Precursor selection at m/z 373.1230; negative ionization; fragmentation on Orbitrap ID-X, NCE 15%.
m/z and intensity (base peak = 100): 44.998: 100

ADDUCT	[M+HCOO]-
CANDIDATE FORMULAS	C18H20N2O2S (+0.8 ppm), C15H24ClF3S (+2.6 ppm), C16H25O3PS (-4.3 ppm), C17H25ClO2S (-4.8 ppm); 30 CHNOPSFCl formulas within 5 ppm
FORMULA	C18H20N2O2S
GROUPS	amide; benzene ring; pyrrolidine; thiophene
SMILES	NC(=O)c1csc(C(=O)N2CCCC2CCc2ccccc2)c1
